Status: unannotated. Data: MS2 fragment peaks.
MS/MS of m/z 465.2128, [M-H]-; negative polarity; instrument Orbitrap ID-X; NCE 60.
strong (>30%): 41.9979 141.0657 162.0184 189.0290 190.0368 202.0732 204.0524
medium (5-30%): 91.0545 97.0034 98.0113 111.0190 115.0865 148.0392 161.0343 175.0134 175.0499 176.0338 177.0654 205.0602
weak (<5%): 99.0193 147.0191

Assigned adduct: [M-H]-. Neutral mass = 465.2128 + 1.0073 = 466.2201 Da.
Q: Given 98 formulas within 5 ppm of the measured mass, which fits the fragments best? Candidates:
C18H27FN10O4 0.0 ppm, 100%
C19H31N8O4P -1.1 ppm, 100%
C20H31ClN8O3 -1.5 ppm, 100%
C23H29F3N4O3 +1.9 ppm, 100%
C25H30N4O5 -3.3 ppm, 100%
Coverage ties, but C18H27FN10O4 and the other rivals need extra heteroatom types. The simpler C25H30N4O5 is right (-3.3 ppm; RDBE 13).
Main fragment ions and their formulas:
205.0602 C10H9N2O3-, loss of C15H20N2O2
204.0524 C10H8N2O3-, loss of C15H21N2O2
190.0368 C9H6N2O3-, loss of C16H23N2O2
189.0290 C9H5N2O3-, loss of C16H24N2O2
175.0499 C9H7N2O2-, loss of C16H22N2O3
161.0343 C8H5N2O2-, loss of C17H24N2O3
141.0657 C6H9N2O2-, loss of C19H20N2O3
91.0545 C7H7-, loss of C18H22N4O5
41.9979 CNO-, loss of C24H29N3O4; cyanate
Cleaved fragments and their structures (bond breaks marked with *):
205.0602 *n1cnc2cc(OC)c(OC)cc2c1=O
204.0524 *n1cnc2cc(OC)c(OC)cc2c1=O
141.0657 *NC(=O)C(NC(*)=O)C(C)C
91.0545 *Cc1ccccc1
Record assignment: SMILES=COc1cc2ncn(CC(=O)NC(C(=O)NCCc3ccccc3)C(C)C)c(=O)c2cc1OC; formula=C25H30N4O5
What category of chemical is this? Carboxylic acids and derivatives / Amino acids, peptides, and analogues
